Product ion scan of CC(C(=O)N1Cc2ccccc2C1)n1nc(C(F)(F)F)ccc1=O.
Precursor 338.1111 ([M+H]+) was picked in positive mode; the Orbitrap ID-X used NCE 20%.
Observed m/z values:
m/z = 120.0806 219.0376 191.0426 165.0270
Height = 100 77 26 9
